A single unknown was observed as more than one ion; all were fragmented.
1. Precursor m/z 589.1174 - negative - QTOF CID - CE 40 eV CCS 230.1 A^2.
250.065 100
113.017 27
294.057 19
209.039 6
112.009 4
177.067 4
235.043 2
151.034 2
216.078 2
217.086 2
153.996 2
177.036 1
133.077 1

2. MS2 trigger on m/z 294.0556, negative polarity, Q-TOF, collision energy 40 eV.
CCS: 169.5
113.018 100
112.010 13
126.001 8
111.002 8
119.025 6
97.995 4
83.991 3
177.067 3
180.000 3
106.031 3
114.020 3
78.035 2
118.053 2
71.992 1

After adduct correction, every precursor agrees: 295.0623 from 589.1174 as [2M-H]-; 295.0629 from 294.0556 as [M-H]-.
{"formula": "C12H13N3O4S", "fragments": "from the [M-H]- precursor, 126.001 C5H4NOS-, 119.025 C6H3N2O-, 113.018 C4H5N2S-, 112.010 C4H4N2S-, 111.002 C4H3N2S-", "smiles": "CCc1noc(C)c1C(=O)NCc1nc(C(=O)O)cs1", "name": "2-{[(3-ethyl-5-methyl-1,2-oxazol-4-yl)formamido]methyl}-1,3-thiazole-4-carboxylic acid"}
